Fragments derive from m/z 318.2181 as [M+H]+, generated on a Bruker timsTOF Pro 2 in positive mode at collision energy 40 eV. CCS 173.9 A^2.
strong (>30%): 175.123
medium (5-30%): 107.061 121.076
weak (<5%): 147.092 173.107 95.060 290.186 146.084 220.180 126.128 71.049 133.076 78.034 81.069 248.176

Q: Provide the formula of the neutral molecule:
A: C18H27N3O2
Q: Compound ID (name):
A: N-ethyl-1-hydroxy-N-{[1-(pyridin-2-yl)piperidin-4-yl]methyl}cyclobutane-1-carboxamide
Q: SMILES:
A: CCN(CC1CCN(c2ccccn2)CC1)C(=O)C1(O)CCC1
